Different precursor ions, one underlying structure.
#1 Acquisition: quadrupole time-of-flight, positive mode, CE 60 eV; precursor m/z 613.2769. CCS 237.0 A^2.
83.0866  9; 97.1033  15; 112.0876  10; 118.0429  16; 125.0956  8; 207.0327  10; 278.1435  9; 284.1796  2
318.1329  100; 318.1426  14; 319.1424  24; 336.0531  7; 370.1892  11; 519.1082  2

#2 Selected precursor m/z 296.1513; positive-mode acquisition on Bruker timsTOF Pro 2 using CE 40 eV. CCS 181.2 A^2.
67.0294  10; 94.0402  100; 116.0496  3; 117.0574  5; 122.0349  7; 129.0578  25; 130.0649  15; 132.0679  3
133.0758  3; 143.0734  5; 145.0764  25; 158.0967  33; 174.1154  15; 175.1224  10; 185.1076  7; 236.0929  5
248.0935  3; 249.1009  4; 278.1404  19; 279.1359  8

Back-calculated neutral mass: 295.1438 from 613.2769 as [2M+Na]+, 295.1440 from 296.1513 as [M+H]+.
1. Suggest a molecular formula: C16H17N5O
2. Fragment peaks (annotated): from the [M+H]+ precursor, 278.1404 C16H16N5+; 158.0967 C11H12N+; 145.0764 C9H9N2+; 129.0578 C9H7N+; 94.0402 C4H4N3+
3. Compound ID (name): 3-amino-N-(1-propyl-1H-indol-5-yl)pyrazine-2-carboxamide
4. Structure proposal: c12ccc(NC(=O)c3nccnc3N)cc1ccn2CCC
